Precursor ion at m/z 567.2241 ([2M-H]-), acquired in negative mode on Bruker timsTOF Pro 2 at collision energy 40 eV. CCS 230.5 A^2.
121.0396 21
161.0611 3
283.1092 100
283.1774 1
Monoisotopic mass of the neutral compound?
284.1161
Provide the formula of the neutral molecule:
C16H16N2O3
Q: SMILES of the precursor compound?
CC(C(=O)O)C(NC(=O)c1ccncc1)c1ccccc1
Compound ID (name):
2-methyl-3-phenyl-3-[(pyridin-4-yl)formamido]propanoic acid
